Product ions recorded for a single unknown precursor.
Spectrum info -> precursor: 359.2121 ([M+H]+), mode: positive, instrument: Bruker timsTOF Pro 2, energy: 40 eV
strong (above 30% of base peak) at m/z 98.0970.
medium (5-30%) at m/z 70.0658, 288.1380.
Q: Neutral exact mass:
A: 358.2039
Q: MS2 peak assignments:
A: 288.1380 C12H22N3O3S+, 98.0970 C6H12N+, 70.0658 C4H8N+
Q: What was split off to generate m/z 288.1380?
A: C4H9N
Q: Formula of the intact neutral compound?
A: C16H30N4O3S
Q: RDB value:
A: 4
Q: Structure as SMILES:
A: CC1CN(C(=O)CN2CCCS2(=O)=O)CCN1C1CCN(C)CC1
